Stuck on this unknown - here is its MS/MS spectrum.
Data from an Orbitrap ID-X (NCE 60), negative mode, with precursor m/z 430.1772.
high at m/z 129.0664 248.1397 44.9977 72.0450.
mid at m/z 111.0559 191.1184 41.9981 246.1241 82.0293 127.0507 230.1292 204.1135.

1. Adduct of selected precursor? [M+HCOO]-
2. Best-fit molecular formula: C21H24FN3O3
3. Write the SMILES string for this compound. CCc1cnccc1CNC(=O)C1CC(O)CN1C(=O)Cc1ccccc1F
